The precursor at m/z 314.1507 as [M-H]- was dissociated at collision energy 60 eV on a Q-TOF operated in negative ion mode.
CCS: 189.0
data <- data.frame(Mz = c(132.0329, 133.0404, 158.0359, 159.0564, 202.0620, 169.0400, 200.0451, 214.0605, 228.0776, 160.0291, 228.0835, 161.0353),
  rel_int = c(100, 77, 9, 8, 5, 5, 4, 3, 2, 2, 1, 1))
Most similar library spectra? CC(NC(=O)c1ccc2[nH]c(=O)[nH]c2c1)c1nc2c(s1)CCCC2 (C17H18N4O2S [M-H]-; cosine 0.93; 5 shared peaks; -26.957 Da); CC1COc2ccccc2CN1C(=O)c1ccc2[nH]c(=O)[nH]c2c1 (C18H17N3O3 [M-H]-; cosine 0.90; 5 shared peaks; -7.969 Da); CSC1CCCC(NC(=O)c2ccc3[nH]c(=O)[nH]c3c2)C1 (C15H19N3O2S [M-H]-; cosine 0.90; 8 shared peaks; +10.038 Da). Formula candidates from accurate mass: C14H25ClF3NO (+1.0 ppm), C17H21N3O3 (-1.0 ppm), C10H21N9OS (-3.2 ppm), C17H21F4N (-9.6 ppm); 33 CHNOPSFCl formulas within 10 ppm. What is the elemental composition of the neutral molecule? C17H21N3O3. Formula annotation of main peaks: 202.0620 C10H8N3O2-; 200.0451 C10H6N3O2-; 158.0359 C8H4N3O-; 133.0404 C7H5N2O-; 132.0329 C7H4N2O-. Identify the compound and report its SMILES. CCOC1CC(NC(=O)c2ccc3[nH]c(=O)[nH]c3c2)C12CCC2.
